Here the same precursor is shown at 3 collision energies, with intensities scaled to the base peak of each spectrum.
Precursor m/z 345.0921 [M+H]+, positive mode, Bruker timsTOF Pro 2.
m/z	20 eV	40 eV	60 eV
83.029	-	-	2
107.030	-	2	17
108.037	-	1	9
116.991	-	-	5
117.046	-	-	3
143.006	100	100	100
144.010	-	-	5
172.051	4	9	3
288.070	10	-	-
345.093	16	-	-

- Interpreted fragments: 143.006 C7H5ClF+; 107.030 C7H4F+
- Neutral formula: C17H14ClFN4O
- Annotated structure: N(C)(Cc1c(F)cccc1Cl)C(=O)c1cnn(-c2ccccc2)n1
